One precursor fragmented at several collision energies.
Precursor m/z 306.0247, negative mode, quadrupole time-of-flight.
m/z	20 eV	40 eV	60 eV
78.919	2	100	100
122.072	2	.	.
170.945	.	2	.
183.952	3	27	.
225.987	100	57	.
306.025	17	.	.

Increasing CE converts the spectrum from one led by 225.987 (C9H9BrNO-) to one led by 78.919 (Br-).
Adduct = [M-H]-
Formula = C13H14BrN3O
Smiles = c1c(Br)ccc2c1CN(Cc1c[nH]cn1)CCO2
